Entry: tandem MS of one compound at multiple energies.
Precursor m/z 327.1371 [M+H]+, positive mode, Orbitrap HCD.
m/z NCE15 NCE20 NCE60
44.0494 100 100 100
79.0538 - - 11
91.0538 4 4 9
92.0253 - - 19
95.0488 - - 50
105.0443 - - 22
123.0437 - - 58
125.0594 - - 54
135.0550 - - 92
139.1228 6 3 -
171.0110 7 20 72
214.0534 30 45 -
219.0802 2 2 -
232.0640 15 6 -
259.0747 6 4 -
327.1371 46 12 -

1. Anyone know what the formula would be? C15H22N2O4S
2. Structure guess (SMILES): COc1ccc(S(=O)(=O)N(C)CC(=O)NC2CCCC2)cc1
